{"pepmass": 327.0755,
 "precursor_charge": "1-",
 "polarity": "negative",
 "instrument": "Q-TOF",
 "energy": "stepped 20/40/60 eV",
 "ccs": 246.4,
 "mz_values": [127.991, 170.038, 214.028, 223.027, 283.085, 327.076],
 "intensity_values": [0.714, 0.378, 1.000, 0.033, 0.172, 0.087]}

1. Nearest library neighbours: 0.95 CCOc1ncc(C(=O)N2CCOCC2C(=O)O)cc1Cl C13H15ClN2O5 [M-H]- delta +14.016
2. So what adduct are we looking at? [M-H]-
3. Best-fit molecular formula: C14H17ClN2O5
4. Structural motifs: carboxylic acid; amide; pyridine; morpholine; aryl chloride
5. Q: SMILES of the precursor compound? CC(C)Oc1ncc(C(=O)N2CCOCC2C(=O)O)cc1Cl
6. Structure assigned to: 4-[5-chloro-6-(propan-2-yloxy)pyridine-3-carbonyl]morpholine-3-carboxylic acid
